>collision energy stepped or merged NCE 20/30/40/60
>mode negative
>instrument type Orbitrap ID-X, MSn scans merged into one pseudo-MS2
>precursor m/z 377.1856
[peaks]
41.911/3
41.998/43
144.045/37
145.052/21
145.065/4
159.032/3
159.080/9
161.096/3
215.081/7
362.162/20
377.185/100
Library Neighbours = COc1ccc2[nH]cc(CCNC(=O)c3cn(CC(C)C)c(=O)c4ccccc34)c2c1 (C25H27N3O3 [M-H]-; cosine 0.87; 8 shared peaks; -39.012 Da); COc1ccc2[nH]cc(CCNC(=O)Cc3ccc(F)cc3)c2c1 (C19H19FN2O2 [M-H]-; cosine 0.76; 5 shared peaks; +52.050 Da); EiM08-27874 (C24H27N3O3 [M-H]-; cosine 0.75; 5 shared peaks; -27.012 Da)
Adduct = [M-H]-
Formula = C23H26N2O3
Fragments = 362.162 C22H22N2O3-, 159.080 C11H11O-, 145.052 C9H7NO-, 144.045 C9H6NO-, 41.998 CNO-
Neutral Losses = CH3 (a methyl radical) to 362.162
Class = Indoles
Groups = amide, methoxy, benzene ring, indole
Smiles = COc1ccc2[nH]cc(CCNC(=O)C3(c4ccccc4)CCOCC3)c2c1
